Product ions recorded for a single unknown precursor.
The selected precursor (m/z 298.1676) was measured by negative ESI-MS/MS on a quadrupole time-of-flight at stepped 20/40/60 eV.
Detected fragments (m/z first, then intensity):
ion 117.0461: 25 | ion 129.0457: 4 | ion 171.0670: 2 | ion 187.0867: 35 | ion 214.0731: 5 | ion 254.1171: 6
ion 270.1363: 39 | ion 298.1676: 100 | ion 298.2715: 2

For [M-H]- the neutral molecule weighs 298.1676 + 1.0073 = 299.1749.
The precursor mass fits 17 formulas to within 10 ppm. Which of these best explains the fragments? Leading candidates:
C16H21N5O +0.9 ppm, 100%
C13H22FN5O2 -2.9 ppm, 60%
C8H25N7O3S +3.1 ppm, 75%
C11H21F4N5 +5.2 ppm, 74%
Fragment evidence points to C16H21N5O; deviation +0.9 ppm, 9 rings plus double bonds.
Fragment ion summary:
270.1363 C14H16N5O-, loss of ethylene (C2H4)
254.1171 C14H14N4O-, loss of C2H6N
214.0731 C10H8N5O-, loss of C6H12
129.0457 C8H5N2-, loss of C8H15N3O
Best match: NCc1nc(-c2ccc(NC(=O)CCC3CCC3)cc2)n[nH]1 [C16H21N5O]
